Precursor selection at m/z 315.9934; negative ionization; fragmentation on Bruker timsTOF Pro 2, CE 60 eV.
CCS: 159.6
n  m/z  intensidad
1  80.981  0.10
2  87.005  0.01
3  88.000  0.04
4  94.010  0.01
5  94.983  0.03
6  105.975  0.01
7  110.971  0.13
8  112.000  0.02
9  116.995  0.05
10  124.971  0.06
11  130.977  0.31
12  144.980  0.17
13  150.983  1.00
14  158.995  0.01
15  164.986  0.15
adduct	[M-H]-
formula	C9H10F3NO4S2
smiles	CN(CCC(=O)O)S(=O)(=O)c1ccc(C(F)(F)F)s1
